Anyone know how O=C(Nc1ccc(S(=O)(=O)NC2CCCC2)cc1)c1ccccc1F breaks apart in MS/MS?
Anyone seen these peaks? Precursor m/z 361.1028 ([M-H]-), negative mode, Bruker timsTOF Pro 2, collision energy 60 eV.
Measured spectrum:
m/z: 75.0231; Int: 59
m/z: 95.0294; Int: 100
m/z: 104.0363; Int: 4
m/z: 105.0452; Int: 4
m/z: 117.0216; Int: 13
m/z: 118.0287; Int: 10
m/z: 133.0398; Int: 15
m/z: 134.0244; Int: 9
m/z: 148.0446; Int: 3
m/z: 181.9916; Int: 5
m/z: 193.0529; Int: 10
m/z: 194.0605; Int: 18
m/z: 197.0025; Int: 13
m/z: 197.0711; Int: 4
m/z: 199.0876; Int: 12
m/z: 201.1033; Int: 4
m/z: 213.0592; Int: 13
m/z: 222.0577; Int: 4
m/z: 265.0661; Int: 7
